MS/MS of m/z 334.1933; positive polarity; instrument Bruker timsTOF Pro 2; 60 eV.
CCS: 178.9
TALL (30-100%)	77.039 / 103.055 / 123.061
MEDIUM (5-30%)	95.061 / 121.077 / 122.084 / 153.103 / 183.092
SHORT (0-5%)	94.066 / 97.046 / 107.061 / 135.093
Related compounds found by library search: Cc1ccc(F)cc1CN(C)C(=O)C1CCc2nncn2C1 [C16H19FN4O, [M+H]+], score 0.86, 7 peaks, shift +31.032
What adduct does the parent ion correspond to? [M+H]+
Possible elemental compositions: C19H28NO2P (+0.8 ppm), C15H25F2N3O3 (-1.1 ppm), C18H24FN3O2 (+2.3 ppm), C17H32ClNOS (-9.9 ppm); 28 CHNOPSFCl formulas within 10 ppm
Based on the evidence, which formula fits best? C18H24FN3O2
Parent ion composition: C18H25FN3O2+
Can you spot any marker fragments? 77.039 = phenyl
double_bond_equivalents: 8
What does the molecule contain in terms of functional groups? methoxy, secondary amine, benzene ring, pyrazole, aryl fluoride
Any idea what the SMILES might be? COCc1cc(CNCC2CCOC2c2ccnn2C)ccc1F
